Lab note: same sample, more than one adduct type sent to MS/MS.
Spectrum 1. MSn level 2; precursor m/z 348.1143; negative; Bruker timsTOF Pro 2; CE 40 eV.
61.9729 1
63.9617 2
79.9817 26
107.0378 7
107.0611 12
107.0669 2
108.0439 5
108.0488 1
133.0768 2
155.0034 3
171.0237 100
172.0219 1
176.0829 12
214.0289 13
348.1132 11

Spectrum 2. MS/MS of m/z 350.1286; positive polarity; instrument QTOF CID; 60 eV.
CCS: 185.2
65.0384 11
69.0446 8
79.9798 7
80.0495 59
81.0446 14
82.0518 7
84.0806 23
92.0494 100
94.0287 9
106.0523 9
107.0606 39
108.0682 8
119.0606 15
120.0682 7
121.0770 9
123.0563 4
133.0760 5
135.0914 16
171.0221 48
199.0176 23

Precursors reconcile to 349.1216 from 348.1143 as [M-H]-; 349.1213 from 350.1286 as [M+H]+.
- Give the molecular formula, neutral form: C15H19N5O3S
- Peak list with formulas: from the [M+H]+ precursor, 171.0221 C6H7N2O2S+, 107.0606 C6H7N2+, 92.0494 C6H6N+, 84.0806 C5H10N+, 80.0495 C5H6N+
- Any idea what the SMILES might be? Cc1ncc(S(N)(=O)=O)cc1C(=O)N1CCCCC1c1ncc[nH]1
- Which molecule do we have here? 5-[2-(1H-imidazol-2-yl)piperidine-1-carbonyl]-6-methylpyridine-3-sulfonamide
